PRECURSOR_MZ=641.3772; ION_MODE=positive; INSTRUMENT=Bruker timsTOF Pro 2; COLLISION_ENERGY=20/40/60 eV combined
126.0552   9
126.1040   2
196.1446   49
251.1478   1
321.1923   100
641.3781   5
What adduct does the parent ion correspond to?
[2M+H]+
Monoisotopic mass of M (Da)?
320.1848
What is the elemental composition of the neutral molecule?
C16H24N4O3
What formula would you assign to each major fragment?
321.1923 C16H25N4O3+; 196.1446 C10H18N3O+; 126.0552 C6H8NO2+
Structure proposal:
CC(C)c1nc(C2CCN(C(=O)C3CCNC(=O)C3)CC2)no1
